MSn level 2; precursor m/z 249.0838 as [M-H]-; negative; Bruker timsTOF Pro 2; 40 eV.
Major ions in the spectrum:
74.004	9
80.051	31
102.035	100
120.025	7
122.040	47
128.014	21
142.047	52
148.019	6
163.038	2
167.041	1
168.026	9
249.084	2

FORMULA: C13H12F2N2O
SMILES: CC1CC1(C#N)C(=O)Nc1cccc(C(F)F)c1
